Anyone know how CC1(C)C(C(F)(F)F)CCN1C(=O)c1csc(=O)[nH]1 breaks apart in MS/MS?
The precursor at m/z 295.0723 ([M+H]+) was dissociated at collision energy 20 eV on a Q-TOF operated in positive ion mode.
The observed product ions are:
235.0544:100 "C11H11N2O2S+"
295.0727:97 "C11H14F3N2O2S+"
128.0881:50 "C7H11FN+"
127.9810:28 "C4H2NO2S+"
255.0602:14 "C11H12FN2O2S+"
207.0597:10
237.0474:6
168.0998:4 "C7H13F3N+"
Collision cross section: 155.2
